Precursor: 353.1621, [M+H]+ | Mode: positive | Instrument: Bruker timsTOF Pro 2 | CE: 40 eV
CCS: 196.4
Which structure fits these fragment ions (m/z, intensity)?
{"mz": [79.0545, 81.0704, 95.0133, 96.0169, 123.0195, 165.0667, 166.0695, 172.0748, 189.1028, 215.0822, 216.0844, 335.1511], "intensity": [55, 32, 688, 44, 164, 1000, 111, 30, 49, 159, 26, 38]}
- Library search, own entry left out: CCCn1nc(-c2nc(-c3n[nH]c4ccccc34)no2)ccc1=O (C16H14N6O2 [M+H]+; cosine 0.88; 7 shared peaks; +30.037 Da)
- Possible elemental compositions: C12H20N10OS (+1.7 ppm), C19H20N4O3 (+3.6 ppm), C11H21F5N4O3 (+4.1 ppm), C14H21ClN8O (+6.1 ppm); 56 CHNOPSFCl formulas within 10 ppm
- What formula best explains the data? C19H20N4O3
- Neutral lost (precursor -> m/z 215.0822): C7H10N2O
- Proposed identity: N-[3-(4,5-dimethyl-1,3-oxazol-2-yl)phenyl]-6-oxo-1-propyl-1,6-dihydropyridazine-3-carboxamide
- Top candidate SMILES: CCCn1nc(C(=O)Nc2cccc(-c3nc(C)c(C)o3)c2)ccc1=O
